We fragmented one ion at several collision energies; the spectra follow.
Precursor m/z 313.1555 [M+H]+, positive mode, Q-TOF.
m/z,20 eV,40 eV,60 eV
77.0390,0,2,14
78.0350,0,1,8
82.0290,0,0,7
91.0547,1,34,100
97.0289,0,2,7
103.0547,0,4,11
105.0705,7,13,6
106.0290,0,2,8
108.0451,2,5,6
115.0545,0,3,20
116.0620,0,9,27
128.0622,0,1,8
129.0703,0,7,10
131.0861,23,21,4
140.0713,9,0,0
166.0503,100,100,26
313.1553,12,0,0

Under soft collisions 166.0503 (C8H8NO3+) leads; under hard collisions 91.0547 (C7H7+) leads.
1. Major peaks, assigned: 166.0503 C8H8NO3+; 131.0861 C10H11+; 129.0703 C10H9+; 116.0620 C9H8+; 115.0545 C9H7+; 105.0705 C8H9+; 103.0547 C8H7+; 91.0547 C7H7+
2. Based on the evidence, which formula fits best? C18H20N2O3
3. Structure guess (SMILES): COC(=O)c1ccc(C(=O)NC2CCC2c2ccccc2)n1C
